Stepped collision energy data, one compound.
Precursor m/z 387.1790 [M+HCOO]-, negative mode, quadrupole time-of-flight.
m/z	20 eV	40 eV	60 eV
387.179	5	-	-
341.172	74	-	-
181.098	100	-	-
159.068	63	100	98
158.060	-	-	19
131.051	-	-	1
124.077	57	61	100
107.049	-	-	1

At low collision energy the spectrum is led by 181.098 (C9H13N2O2-); at high energy, 124.077 (C7H10NO-) takes over.
Q: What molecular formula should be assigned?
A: C17H22N6O2
Q: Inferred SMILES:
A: CNC(=O)C1CCC(NC(=O)Nc2ccc(-n3cccn3)nc2)CC1
